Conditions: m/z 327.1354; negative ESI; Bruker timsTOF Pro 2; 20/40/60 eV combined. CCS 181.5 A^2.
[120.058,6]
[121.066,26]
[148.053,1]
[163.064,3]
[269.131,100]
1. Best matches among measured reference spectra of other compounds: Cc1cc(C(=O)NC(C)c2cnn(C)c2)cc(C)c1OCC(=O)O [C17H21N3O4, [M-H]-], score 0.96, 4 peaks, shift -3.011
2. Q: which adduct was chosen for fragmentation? [M-H]-
3. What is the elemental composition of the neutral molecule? C18H20N2O4
4. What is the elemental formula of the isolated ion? C18H19N2O4-
5. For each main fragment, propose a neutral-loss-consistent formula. 269.131 C16H17N2O2-; 121.066 C8H9O-; 120.058 C8H8O-
6. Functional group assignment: carboxylic acid, amide, benzene ring, pyridine
7. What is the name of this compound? 2-(2,6-dimethyl-4-{[1-(pyridin-3-yl)ethyl]carbamoyl}phenoxy)acetic acid
8. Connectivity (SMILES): n1cccc(C(C)NC(=O)c2cc(C)c(OCC(=O)O)c(C)c2)c1
